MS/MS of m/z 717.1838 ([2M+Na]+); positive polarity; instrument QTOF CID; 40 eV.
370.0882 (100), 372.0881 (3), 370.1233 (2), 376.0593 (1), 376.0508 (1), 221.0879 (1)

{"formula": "C15H16F3NO5"}
